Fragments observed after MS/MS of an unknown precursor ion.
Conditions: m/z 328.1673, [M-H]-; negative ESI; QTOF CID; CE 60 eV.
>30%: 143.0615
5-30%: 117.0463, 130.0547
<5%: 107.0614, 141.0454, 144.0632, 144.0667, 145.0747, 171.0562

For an [M-H]- ion, the uncharged species has mass 328.1673 + 1.0073 = 329.1746 Da.
There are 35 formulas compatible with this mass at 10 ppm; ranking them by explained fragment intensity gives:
C18H23N3O3 +1.9 ppm, 97%
C12H24N7O2P +5.1 ppm, 97%
C11H20FN9O2 +6.6 ppm, 97%
Result: C18H23N3O3 (+1.9 ppm, RDBE 9). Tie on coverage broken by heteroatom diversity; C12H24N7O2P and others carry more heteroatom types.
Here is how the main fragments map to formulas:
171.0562 C10H7N2O-, loss of C8H15NO2
143.0615 C9H7N2-, loss of C9H15NO3
130.0547 C8H6N2-, loss of C10H16NO3
117.0463 C7H5N2-, loss of C11H17NO3
Our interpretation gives 3-{1-[3-(1H-1,3-benzodiazol-2-yl)propanoyl]piperidin-3-yl}propanoic acid (C18H23N3O3): C1C(CCC(=O)O)CCCN1C(=O)CCc1nc2ccccc2[nH]1
